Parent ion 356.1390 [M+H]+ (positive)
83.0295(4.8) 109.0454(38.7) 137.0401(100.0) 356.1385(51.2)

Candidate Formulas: C13H19FN7O2P (-1.3 ppm), C17H17F4N3O (+2.7 ppm), C13H23ClF5NO2 (-5.7 ppm), C8H21ClF3N7O3 (-8.2 ppm), C16H25ClF3NS (-8.8 ppm); 71 CHNOPSFCl formulas within 10 ppm
Formula: C17H17F4N3O
Smiles: Cc1cc(F)ccc1C(=O)N1CCCC(c2ncc(C(F)(F)F)[nH]2)C1
Instrument: Bruker timsTOF Pro 2
Collision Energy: 20/40/60 eV combined
Ccs: 175.9
